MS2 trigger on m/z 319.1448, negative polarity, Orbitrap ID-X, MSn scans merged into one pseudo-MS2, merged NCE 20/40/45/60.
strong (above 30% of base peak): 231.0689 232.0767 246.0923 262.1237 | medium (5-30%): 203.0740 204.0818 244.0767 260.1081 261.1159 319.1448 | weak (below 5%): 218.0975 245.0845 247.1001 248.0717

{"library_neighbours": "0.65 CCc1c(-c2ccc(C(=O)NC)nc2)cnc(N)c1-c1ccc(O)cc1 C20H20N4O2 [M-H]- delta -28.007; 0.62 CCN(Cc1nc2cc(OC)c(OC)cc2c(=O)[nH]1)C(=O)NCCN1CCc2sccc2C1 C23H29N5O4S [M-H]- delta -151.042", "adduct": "[M-H]-", "neutral_mass": "320.1525", "candidate_formulas": "C17H24ClF3 (+0.7 ppm), C20H20N2O2 (-1.3 ppm), C11H22FN6O2P (-1.6 ppm), C17H21FN2O3 (-4.8 ppm); 17 CHNOPSFCl formulas within 5 ppm", "formula": "C20H20N2O2", "fragments": "262.1237 C18H16NO-; 246.0923 C17H12NO-; 231.0689 C16H9NO-", "smiles": "[nH]1c(-c2cccc(OC)c2)c(C2CCC(=O)N2C)c2ccccc12"}
